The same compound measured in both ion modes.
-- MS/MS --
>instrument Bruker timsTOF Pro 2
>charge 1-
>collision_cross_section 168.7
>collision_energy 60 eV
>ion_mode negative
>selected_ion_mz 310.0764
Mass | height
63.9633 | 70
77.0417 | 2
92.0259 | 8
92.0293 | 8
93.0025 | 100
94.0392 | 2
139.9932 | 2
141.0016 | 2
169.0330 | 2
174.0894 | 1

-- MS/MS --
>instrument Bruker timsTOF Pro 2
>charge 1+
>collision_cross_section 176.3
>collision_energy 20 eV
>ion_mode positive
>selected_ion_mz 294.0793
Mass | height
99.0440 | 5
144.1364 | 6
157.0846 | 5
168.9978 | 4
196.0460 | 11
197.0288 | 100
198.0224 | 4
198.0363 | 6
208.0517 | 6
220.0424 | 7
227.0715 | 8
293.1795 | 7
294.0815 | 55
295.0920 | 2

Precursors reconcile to 311.0837 from 310.0764 as [M-H]-, 311.0826 from 294.0793 as [M+H-H2O]+.
1. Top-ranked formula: C14H17NO5S
2. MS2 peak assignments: from the [M-H]- precursor, 93.0025 C2H5O2S-, 63.9633 O2S-
3. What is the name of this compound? (1s,3s)-3-[3-(ethanesulfonyl)benzamido]cyclobutane-1-carboxylic acid
4. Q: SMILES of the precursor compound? c1ccc(S(=O)(=O)CC)cc1C(=O)NC1CC(C(=O)O)C1
